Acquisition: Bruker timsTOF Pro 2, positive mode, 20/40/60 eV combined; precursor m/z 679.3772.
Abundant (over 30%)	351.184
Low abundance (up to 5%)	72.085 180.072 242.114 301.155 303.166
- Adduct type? [2M+Na]+
- Assigned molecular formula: C15H28N4O2S
- Give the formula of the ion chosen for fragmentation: C30H56N8NaO4S2+
